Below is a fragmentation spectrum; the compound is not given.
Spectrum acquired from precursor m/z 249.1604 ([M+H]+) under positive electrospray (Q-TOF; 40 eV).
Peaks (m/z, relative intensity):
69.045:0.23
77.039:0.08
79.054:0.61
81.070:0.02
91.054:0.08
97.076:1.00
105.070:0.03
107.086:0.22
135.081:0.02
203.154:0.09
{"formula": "C14H20N2O2", "smiles": "CCc1cnn(C2(C(=O)O)CC3CCC(C3)C2)c1"}
